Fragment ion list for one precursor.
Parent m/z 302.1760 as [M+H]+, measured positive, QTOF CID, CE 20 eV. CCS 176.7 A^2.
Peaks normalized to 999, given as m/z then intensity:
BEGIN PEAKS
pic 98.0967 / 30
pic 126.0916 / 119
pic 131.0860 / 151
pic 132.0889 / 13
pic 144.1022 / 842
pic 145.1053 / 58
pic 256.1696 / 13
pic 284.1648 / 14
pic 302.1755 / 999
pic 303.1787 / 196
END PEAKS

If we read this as [M+H]+, the neutral should be 302.1760 - 1.0073 = 301.1687 Da.
The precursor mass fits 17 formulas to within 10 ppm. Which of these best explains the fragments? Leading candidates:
C18H23NO3 +3.1 ppm, 81%
C12H24N5O2P +6.5 ppm, 81%
C11H20FN7O2 +8.2 ppm, 79%
Coverage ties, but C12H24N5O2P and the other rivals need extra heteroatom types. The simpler C18H23NO3 is right (+3.1 ppm; RDBE 8).
Assign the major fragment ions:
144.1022 C7H14NO2+, loss of C11H10O
131.0860 C10H11+, loss of C8H13NO3
126.0916 C7H12NO+, loss of C11H12O2
Substructure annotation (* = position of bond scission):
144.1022 *N1CC(C(=O)O)CCC1C
131.0860 *Cc1ccc2c(c1)CCC2
Match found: C18H23NO3 / CC1CCC(C(=O)O)CN1C(=O)Cc1ccc2c(c1)CCC2
